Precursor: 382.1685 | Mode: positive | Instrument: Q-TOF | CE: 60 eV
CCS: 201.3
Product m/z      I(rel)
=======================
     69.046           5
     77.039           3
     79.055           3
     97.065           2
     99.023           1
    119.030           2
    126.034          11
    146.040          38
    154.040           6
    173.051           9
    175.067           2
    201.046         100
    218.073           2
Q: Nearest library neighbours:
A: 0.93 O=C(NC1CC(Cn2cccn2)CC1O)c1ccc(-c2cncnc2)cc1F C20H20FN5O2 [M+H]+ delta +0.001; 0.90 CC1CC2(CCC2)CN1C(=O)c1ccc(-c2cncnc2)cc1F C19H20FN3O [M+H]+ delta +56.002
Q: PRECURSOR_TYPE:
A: [M+H]+
Q: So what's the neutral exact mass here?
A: 381.1601
Q: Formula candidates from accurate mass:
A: C20H20FN5O2 (+2.9 ppm), C12H21F6N5O2 (+3.4 ppm), C13H25F2N7S2 (+8.2 ppm); 79 CHNOPSFCl formulas within 10 ppm
Q: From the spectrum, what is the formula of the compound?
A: C20H20FN5O2
Q: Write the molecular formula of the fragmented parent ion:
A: C20H21FN5O2+
Q: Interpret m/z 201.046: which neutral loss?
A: C9H15N3O
Q: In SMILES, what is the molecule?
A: O=C(NC1CC(Cn2ccnc2)CC1O)c1ccc(-c2cncnc2)cc1F
